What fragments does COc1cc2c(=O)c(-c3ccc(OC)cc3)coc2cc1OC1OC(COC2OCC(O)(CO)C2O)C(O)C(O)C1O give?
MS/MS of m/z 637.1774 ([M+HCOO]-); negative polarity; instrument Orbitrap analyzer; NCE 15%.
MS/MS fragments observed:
- Strong (30-100%): 297.0752
- Medium (5-30%): 293.0863
